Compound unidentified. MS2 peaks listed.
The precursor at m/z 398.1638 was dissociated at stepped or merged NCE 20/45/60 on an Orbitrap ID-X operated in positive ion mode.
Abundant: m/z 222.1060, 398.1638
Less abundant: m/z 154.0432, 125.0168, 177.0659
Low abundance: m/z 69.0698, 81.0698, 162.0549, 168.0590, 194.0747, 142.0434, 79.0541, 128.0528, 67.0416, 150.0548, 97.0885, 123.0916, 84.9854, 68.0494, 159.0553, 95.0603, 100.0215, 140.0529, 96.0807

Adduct [M+H]+ -> M = 398.1638 - 1.0073 = 397.1565 Da
Formula: C20H23N5O2S, -1.8 ppm, RDBE 12 (one of 54 candidates at 5 ppm).
Given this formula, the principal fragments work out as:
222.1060 C11H16N3S+, loss of C9H8N2O2
177.0659 C9H9N2O2+, loss of C11H15N3S
154.0432 C6H8N3S+, loss of C14H16N2O2
125.0168 C5H5N2S+, loss of C15H19N3O2
69.0698 C5H9+, loss of C15H15N5O2S
Everything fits COc1ccc2c(=O)n(CC3CCN(c4nnc(C5CC5)s4)CC3)cnc2c1, a C20H23N5O2S molecule.
